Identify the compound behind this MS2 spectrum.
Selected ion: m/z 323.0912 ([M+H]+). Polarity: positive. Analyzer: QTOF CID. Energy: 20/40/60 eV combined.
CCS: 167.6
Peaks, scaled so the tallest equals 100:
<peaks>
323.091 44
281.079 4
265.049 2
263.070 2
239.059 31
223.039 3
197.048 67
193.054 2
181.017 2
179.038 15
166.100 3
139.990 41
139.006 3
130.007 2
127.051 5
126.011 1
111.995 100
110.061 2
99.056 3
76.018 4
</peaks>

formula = C14H15ClN4O3
smiles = Cc1nnc(C2CN(C(=O)c3ccc(Cl)cn3)CC(C)O2)o1
name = (2R,6R)-4-(5-chloropyridine-2-carbonyl)-2-methyl-6-(5-methyl-1,3,4-oxadiazol-2-yl)morpholine
